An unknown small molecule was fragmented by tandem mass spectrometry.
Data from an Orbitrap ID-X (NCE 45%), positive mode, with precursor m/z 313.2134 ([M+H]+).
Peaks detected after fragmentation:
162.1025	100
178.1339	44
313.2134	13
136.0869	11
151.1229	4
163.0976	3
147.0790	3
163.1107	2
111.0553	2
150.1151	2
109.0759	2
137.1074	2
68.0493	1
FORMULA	C17H24N6
GROUPS	aniline nitrogen; piperazine; pyrimidine
SMILES	n1cc(C)cnc1N1CCN(c2cc(C)nc(C(C)C)n2)CC1
